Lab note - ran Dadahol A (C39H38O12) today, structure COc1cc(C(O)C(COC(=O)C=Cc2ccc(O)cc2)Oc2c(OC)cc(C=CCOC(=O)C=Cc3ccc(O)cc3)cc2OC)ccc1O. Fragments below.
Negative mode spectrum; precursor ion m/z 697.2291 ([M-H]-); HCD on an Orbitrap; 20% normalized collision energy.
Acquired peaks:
strong (>30%): 163.040 [C9H7O3-] 145.029 [C9H5O2-]
medium (5-30%): 162.032 [C9H6O3-] 119.050 [C8H7O-]
